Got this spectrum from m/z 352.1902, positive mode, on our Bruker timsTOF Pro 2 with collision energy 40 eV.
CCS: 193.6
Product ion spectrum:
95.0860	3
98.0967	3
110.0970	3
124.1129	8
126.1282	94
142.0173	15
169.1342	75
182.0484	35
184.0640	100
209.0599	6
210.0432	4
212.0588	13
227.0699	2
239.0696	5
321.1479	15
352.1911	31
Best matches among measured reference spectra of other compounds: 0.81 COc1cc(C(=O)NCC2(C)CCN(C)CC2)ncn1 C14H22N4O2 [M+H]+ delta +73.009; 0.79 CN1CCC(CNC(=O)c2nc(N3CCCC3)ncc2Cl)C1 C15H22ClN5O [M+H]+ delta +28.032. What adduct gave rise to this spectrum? [M+H]+. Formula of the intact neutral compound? C17H26ClN5O. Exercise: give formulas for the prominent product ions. 184.0640 C8H11ClN3+, 169.1342 C9H17N2O+, 126.1282 C8H16N+. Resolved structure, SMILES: Clc1cnc(N2CCCC2)nc1C(=O)NCC1(C)CCN(C)CC1. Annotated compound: 5-chloro-N-[(1,4-dimethylpiperidin-4-yl)methyl]-2-(pyrrolidin-1-yl)pyrimidine-4-carboxamide.
